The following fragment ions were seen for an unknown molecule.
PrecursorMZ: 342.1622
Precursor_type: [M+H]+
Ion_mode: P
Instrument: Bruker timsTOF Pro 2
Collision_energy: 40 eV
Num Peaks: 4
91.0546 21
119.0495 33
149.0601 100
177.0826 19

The [M+H]+ assignment implies a neutral mass of 342.1622 - 1.0073 = 341.1549 Da.
Of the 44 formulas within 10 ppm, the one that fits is C19H20FN3O2 (+2.8 ppm, RDBE 11).
Fragments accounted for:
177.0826 C10H10FN2+, loss of C9H11NO2
149.0601 C9H9O2+, loss of C10H12FN3
119.0495 C8H7O+, loss of C11H14FN3O
91.0546 C7H7+, loss of C12H14FN3O2; benzyl/tropylium
Output: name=[1-(1,3-dioxaindan-5-yl)ethyl][(1-ethyl-5-fluoro-1H-1,3-benzodiazol-2-yl)methyl]amine; formula=C19H20FN3O2; smiles=CCn1c(CNC(C)c2ccc3c(c2)OCO3)nc2cc(F)ccc21
